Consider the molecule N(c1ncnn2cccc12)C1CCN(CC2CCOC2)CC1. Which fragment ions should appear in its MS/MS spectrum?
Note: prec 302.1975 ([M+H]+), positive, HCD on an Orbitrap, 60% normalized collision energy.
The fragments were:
msms = [(44.0493, 14), (55.0540, 34), (67.0540, 6), (70.0648, 33), (83.0488, 5), (96.0804, 5), (98.0961, 100), (147.0664, 6), (173.0820, 6), (201.1134, 6)]
